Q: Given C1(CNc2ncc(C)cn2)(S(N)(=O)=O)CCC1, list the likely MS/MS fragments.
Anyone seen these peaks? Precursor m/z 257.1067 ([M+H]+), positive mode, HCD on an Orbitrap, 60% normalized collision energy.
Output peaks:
41.0384	3	C3H5+
56.0493	4
61.0105	3
65.0383	7	C5H5+
66.0335	4
67.0539	34	C5H7+
79.0210	14
83.0600	12
110.0709	100	C5H8N3+
111.0549	40
122.0709	23	C6H8N3+
134.0709	27	C7H8N3+
147.0788	6	C8H9N3+
148.0866	32	C8H10N3+
160.0865	4	C9H10N3+
161.0944	3	C9H11N3+
